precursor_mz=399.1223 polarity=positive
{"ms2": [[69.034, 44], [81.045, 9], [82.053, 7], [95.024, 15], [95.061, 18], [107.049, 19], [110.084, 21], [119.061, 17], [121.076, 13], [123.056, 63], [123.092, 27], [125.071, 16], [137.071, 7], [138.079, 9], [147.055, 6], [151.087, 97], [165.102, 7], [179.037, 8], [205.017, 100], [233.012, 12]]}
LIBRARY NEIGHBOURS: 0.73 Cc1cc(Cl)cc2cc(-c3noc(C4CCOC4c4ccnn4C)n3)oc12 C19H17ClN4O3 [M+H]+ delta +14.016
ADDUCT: [M+H]+
NEUTRAL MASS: 398.1146
FORMULA: C20H19ClN4O3
PRECURSOR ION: C20H20ClN4O3+
FRAGMENTS: 205.017 C10H6ClN2O+, 151.087 C8H11N2O+, 123.092 C7H11N2+, 123.056 C6H7N2O+, 69.034 C4H5O+
SMILES: C1CC(c2nc(-c3cc4cc(Cl)cc(C)c4o3)no2)C(c2ccnn2CC)O1
INSTRUMENT: Bruker timsTOF Pro 2
COLLISION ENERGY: 40 eV
CCS: 203.4
